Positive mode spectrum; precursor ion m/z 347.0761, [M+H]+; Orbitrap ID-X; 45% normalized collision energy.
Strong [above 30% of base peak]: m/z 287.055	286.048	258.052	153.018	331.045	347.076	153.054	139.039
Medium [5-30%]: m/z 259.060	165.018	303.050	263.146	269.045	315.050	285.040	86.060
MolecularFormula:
C17H14O8
Give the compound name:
Syringetin
Annotation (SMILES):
COc1cc(-c2oc3cc(O)cc(O)c3c(=O)c2O)cc(OC)c1O
Anyone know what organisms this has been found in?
Pinus halepensis, Pinus brutia
